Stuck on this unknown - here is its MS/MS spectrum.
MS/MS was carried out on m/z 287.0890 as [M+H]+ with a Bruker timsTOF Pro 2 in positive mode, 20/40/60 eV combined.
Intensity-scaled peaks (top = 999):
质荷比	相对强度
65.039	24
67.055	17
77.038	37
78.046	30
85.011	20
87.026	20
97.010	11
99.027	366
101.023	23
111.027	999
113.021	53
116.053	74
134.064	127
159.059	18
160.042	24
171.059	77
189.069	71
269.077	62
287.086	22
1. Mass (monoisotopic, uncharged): 286.0810
2. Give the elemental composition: C12H18N2O2S2
3. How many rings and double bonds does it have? 5
4. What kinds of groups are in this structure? alcohol, urea, thioether, thiophene
5. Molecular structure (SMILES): Cc1ccsc1CNC(=O)NCC1(O)CCSC1
